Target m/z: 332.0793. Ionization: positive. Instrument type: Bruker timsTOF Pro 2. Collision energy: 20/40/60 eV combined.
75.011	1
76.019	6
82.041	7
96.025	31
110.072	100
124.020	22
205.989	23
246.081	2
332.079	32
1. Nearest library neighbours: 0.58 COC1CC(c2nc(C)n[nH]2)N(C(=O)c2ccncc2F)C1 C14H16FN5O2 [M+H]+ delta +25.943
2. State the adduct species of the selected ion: [M+H]+
3. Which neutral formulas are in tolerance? C12H12F3N5OS (+1.7 ppm), C13H21Cl2F2NS (-5.9 ppm), C14H15F2NO4S (+9.2 ppm), C17H12ClF2N3 (+9.8 ppm); 73 CHNOPSFCl formulas within 10 ppm
4. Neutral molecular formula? C12H12F3N5OS
5. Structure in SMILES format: O=C(NCCCc1nc[nH]n1)c1cccnc1SC(F)(F)F
6. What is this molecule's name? N-[3-(1H-1,2,4-triazol-3-yl)propyl]-2-[(trifluoromethyl)sulfanyl]pyridine-3-carboxamide
